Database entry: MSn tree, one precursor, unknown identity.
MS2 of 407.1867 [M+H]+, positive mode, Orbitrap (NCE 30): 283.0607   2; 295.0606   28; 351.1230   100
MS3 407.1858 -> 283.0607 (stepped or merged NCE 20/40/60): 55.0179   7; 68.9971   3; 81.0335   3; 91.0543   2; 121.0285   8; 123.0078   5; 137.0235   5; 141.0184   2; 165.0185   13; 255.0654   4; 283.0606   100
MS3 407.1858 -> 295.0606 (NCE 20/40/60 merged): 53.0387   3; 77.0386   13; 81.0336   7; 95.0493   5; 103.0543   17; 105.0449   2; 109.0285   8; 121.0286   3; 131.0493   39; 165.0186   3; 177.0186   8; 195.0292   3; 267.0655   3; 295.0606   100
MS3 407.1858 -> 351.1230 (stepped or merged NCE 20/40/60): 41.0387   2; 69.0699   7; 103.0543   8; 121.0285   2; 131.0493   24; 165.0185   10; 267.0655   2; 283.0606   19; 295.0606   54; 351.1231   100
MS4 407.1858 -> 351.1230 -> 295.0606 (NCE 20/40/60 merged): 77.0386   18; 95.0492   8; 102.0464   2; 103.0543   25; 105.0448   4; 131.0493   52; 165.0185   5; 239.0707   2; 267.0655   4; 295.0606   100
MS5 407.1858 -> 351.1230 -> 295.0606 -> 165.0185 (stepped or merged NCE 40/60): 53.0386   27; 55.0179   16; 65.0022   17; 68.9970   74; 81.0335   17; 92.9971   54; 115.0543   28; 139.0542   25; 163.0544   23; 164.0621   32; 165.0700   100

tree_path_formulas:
C25H27O5+ -(C9H16)-> C16H11O5+
C25H27O5+ -(C8H16)-> C17H11O5+
C25H27O5+ -(C4H8)-> C21H19O5+ -(C4H8)-> C17H11O5+
- Assigned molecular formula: C25H26O5
- Likely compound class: Isoflav-2-enes
- Identify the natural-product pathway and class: Shikimates and Phenylpropanoids > Isoflavonoids
- Any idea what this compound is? isolupalbigenin
- What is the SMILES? CC(C)=CCc1cc(-c2coc3c(CC=C(C)C)c(O)cc(O)c3c2=O)ccc1O
